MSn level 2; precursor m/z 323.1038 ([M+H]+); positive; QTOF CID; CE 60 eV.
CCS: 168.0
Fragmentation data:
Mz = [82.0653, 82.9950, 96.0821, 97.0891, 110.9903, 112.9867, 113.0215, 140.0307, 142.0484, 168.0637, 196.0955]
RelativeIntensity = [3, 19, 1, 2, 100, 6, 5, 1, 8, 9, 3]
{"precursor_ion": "C13H18F3N2O2S+", "fragments": "168.0637 C6H9F3NO+, 142.0484 C4H7F3NO+, 113.0215 C3H4F3O+, 110.9903 C5H3OS+, 82.9950 C4H3S+", "formula": "C13H17F3N2O2S", "smiles": "C1CN(CC(O)C(F)(F)F)CCC1NC(=O)c1ccsc1"}
